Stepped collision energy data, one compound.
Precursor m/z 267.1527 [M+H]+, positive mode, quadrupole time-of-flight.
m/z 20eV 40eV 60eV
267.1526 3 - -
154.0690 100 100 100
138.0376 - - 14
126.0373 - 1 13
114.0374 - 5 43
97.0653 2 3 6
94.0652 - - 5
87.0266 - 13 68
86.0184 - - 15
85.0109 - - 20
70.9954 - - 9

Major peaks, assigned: 154.0690 C8H12NS+; 138.0376 C7H8NS+; 114.0374 C5H8NS+. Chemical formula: C14H22N2OS. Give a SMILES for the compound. Cc1nc(C(C)(C)NC(=O)C2CC2(C)C)sc1C.
